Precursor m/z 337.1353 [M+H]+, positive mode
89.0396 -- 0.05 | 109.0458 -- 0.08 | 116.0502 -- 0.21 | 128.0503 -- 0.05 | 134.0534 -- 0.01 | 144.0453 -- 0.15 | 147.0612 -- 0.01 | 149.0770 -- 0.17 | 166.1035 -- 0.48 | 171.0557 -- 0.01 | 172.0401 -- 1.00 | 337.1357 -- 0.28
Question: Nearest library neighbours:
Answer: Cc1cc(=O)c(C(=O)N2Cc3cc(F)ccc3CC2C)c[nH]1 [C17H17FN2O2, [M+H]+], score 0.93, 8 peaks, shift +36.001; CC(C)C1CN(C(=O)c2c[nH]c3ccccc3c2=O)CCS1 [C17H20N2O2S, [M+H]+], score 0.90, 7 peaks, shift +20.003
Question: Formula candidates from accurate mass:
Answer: C9H22F2N4O5S (+0.4 ppm), C20H17FN2O2 (+1.8 ppm), C12H21FN4O4S (+3.8 ppm), C8H23F2N6O2PS (-8.5 ppm), C17H18F6 (-9.7 ppm); 64 CHNOPSFCl formulas within 10 ppm
Question: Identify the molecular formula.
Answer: C20H17FN2O2
Question: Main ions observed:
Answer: 172.0401 C10H6NO2+, 166.1035 C10H13FN+, 149.0770 C10H10F+, 109.0458 C7H6F+
Question: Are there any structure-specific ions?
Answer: 109.0458 = fluorobenzyl
Question: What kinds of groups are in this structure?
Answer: amide, benzene ring, pyridine, aryl fluoride
Question: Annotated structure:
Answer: CC1c2ccc(F)cc2CCN1C(=O)c1c[nH]c2ccccc2c1=O
Question: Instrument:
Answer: Bruker timsTOF Pro 2
Question: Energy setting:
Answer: 20/40/60 eV combined
Question: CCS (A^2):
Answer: 179.4
